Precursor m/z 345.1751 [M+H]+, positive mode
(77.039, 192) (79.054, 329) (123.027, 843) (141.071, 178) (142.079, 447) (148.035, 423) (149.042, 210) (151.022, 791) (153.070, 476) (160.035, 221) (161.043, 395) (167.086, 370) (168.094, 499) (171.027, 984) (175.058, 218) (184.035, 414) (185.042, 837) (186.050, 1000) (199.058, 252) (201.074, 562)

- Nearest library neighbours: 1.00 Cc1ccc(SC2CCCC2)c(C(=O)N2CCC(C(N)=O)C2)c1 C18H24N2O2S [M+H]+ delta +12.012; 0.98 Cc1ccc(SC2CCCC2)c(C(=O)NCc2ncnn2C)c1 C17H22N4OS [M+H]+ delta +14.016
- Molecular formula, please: C18H24N4OS
- Contained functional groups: amide; thioether; benzene ring
- Deduced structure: CCn1cnnc1CNC(=O)c1cc(C)ccc1SC1CCCC1
- Instrument: Bruker timsTOF Pro 2
- Which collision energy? 60 eV
- Collision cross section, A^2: 184.8
